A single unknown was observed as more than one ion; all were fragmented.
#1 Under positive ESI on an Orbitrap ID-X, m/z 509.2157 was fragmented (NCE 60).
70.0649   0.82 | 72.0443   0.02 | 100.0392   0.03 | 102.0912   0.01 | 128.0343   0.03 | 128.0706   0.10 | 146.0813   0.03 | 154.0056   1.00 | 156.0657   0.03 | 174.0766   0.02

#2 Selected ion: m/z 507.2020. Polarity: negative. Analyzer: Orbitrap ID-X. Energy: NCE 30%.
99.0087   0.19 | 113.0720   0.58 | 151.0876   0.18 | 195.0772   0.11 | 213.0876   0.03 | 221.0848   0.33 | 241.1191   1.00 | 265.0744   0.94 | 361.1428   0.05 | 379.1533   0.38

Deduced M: 508.2084 from 509.2157 as [M+H]+, 508.2093 from 507.2020 as [M-H]-.
- Formula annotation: C24H33ClN4O6
- Major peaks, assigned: from the [M+H]+ precursor, 154.0056 C7H5ClNO+; 146.0813 C6H12NO3+; 128.0706 C6H10NO2+; 128.0343 C5H6NO3+; 70.0649 C4H8N+
- Based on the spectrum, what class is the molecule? Organic acids and derivatives > Carboxylic acids and derivatives > Amino acids, peptides, and analogues
- Assigned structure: CCOC1OC(=O)CC1NC(=O)C1CCCN1C(=O)C(NC(=O)c1ccc(N)c(Cl)c1)C(C)(C)C
- Putative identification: Belnacasan
